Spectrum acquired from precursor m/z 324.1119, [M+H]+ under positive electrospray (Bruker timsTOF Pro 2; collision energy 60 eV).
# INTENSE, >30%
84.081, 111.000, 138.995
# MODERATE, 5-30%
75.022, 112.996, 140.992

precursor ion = C15H19ClN3O3+
fragments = 138.995 C7H4ClO+, 111.000 C6H4Cl+, 84.081 C5H10N+, 75.022 C6H3+
formula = C15H18ClN3O3
rdbe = 8
smiles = O=C(CNC(=O)c1ccccc1Cl)NC1CCCCNC1=O
